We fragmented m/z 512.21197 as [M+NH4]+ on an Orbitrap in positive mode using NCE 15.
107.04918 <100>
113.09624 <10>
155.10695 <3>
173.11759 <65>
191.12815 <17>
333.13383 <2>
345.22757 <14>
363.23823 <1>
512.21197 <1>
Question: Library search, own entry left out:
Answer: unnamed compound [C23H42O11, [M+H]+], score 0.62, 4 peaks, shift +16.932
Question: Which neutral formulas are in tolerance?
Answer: C24H30O11 (-1.4 ppm), C26H33ClFO4P (-1.5 ppm), C15H24F2N10O7 (-3.2 ppm), C18H31F4N2O7P (-4.8 ppm); 177 CHNOPSFCl formulas within 5 ppm
Question: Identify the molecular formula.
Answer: C24H30O11
Question: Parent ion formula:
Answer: C24H34NO11+
Question: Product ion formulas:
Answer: 155.10695 C9H15O2+, 107.04918 C7H7O+
Question: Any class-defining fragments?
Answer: 107.04918 = hydroxybenzyl
Question: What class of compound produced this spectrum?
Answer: Organooxygen compounds / Carbohydrates and carbohydrate conjugates
Question: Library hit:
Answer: challenge-204
Question: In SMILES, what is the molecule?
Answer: CC(O)C(O)(Cc1ccc(O)cc1)C(=O)OCc1ccc(OC2OC(CO)C(O)C(O)C2O)cc1
